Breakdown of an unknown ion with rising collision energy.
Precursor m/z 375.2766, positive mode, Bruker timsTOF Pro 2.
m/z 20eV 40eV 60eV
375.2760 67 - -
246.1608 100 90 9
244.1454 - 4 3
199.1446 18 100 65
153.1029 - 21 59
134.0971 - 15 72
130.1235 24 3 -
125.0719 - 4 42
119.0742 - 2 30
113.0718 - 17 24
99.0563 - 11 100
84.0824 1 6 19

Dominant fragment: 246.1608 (C14H20N3O+) at low energy, 99.0563 (C4H7N2O+) at high energy.
- Which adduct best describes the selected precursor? [M+H]+
- What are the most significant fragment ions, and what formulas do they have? 246.1608 C14H20N3O+, 199.1446 C10H19N2O2+, 153.1029 C8H13N2O+, 134.0971 C9H12N+, 130.1235 C7H16NO+, 125.0719 C6H9N2O+, 119.0742 C8H9N+, 113.0718 C5H9N2O+
- Chemical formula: C21H34N4O2
- Translate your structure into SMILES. CCOC1CCN(C(=O)NCCN2CCN(c3cccc(C)c3)CC2)CC1
- Proper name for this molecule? 4-ethoxy-N-{2-[4-(3-methylphenyl)piperazin-1-yl]ethyl}piperidine-1-carboxamide
